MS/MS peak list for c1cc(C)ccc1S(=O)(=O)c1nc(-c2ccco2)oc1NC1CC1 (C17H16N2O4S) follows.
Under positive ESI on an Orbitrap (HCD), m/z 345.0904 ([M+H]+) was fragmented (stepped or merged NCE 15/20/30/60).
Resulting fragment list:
mz	67.0538	68.0491	69.0569	80.0491	95.0124	95.0487	106.0283	111.0259	123.0259	134.0232	139.0209	161.0343	189.0656	190.0733	196.0754	345.0897
rel. int.	8	12	17	5	59	7	15	13	8	7	100	6	30	41	7	23
ann	-	-	-	-	-	-	C6H4NO+	C6H7S+	-	C7H4NO2+	C7H7OS+	C8H5N2O2+	C10H9N2O2+	C10H10N2O2+	-	C17H17N2O4S+
